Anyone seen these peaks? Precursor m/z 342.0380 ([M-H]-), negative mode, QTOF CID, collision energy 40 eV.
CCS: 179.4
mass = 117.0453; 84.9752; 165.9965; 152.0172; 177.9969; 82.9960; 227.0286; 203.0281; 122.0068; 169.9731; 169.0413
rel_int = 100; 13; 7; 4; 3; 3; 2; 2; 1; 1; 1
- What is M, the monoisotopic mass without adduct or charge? 343.0449
- What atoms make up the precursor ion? C16H12N3O2S2-
- Peak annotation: 165.9965 C7H4NO2S-, 152.0172 C7H6NOS-, 117.0453 C7H5N2-, 84.9752 C3HOS-
- What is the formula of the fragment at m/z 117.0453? C7H5N2-
- For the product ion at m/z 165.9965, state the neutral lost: C9H8N2S
- Formula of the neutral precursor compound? C16H13N3O2S2
- What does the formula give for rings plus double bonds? 12
- What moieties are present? amide; nitrile; thioether; benzene ring; thiophene
- What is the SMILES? s1ccc(C(=O)N2CSCC2C(=O)Nc2ccc(C#N)cc2)c1
- Compound: N-(4-cyanophenyl)-3-(thiophene-3-carbonyl)-1,3-thiazolidine-4-carboxamide
